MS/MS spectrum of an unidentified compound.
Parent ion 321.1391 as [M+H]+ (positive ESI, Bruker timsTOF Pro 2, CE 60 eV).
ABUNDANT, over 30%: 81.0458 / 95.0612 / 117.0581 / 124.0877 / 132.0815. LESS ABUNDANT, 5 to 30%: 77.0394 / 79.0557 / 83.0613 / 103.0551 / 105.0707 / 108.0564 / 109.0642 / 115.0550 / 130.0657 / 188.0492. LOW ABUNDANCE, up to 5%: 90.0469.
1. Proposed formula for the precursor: C15H21N4O2S+
2. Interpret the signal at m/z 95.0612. C5H7N2+
3. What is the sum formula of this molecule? C15H20N4O2S
4. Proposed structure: CN(CCn1cccn1)S(=O)(=O)N1CCc2ccccc2C1
